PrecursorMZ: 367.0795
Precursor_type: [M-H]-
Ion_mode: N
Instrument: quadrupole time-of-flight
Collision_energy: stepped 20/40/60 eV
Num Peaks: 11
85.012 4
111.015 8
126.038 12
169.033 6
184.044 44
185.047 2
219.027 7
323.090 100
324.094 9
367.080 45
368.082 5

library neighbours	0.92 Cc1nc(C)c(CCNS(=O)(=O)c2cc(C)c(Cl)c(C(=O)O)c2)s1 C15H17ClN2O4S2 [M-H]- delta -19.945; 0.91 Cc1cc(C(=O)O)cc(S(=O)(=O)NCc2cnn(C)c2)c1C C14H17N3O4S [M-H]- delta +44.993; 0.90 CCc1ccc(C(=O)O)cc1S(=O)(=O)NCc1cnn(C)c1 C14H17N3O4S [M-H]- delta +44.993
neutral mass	368.0864
formula	C16H20N2O4S2
smiles	Cc1nc(C)c(CCNS(=O)(=O)c2cc(C(=O)O)c(C)cc2C)s1
name	5-{[2-(2,4-dimethyl-1,3-thiazol-5-yl)ethyl]sulfamoyl}-2,4-dimethylbenzoic acid
